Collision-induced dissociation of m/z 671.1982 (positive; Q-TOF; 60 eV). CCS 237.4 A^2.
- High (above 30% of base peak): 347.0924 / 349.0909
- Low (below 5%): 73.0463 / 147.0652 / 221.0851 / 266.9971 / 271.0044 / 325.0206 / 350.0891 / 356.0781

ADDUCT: [2M+Na]+
NEUTRAL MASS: 324.1041
FORMULA: C16H18ClFN2O2
RDBE: 8
SMILES: O=C(Nc1ccc(Cl)c(F)c1)C1CCCN(C(=O)C2CC2)C1
NAME: N-(4-chloro-3-fluorophenyl)-1-cyclopropanecarbonylpiperidine-3-carboxamide
